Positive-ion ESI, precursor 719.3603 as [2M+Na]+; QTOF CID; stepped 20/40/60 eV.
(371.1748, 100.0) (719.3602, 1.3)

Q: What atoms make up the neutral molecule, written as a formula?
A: C19H25FN2O3
